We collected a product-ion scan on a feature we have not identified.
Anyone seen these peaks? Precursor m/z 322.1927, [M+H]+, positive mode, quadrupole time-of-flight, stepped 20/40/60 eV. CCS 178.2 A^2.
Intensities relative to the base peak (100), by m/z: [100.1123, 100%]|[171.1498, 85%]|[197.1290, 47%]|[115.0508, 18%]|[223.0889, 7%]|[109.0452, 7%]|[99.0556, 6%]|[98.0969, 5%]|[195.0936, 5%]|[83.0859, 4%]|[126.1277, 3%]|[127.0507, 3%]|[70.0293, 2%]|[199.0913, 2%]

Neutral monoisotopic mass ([M+H]+): 322.1927 - 1.0073 = 321.1854 Da
Of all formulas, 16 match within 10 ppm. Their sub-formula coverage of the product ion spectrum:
C17H24FN3O2 +0.5 ppm, 99%
C12H27N5O3S +6.1 ppm, 95%
C14H28FN3O2S -10.0 ppm, 94%
Peak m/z 109.0452 is consistent with C7H6F+, a subformula of C17H24FN3O2 but not of C12H27N5O3S.
Result: C17H24FN3O2 explains the most MS/MS signal at +0.5 ppm, RDBE 7.
Reading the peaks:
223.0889 C11H12FN2O2+, loss of C6H13N
197.1290 C10H17N2O2+, loss of C7H8FN
195.0936 C10H12FN2O+, loss of C7H13NO
171.1498 C9H19N2O+, loss of C8H6FNO
115.0508 C4H7N2O2+, loss of C13H18FN
109.0452 C7H6F+, loss of C10H19N3O2; fluorobenzyl
100.1123 C6H14N+, loss of C11H11FN2O2
99.0556 C4H7N2O+, loss of C13H18FNO
98.0969 C6H12N+, loss of C11H13FN2O2
Substructures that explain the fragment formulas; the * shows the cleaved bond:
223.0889 *C(=O)C(C)NC(=O)NCc1cccc(F)c1
197.1290 *C(=O)NC(C)C(=O)N1CCCCC1C
195.0936 *C(C)NC(=O)NCc1cccc(F)c1
171.1498 *NC(C)C(=O)N1CCCCC1C
These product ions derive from CC(NC(=O)NCc1cccc(F)c1)C(=O)N1CCCCC1C, molecular formula C17H24FN3O2.
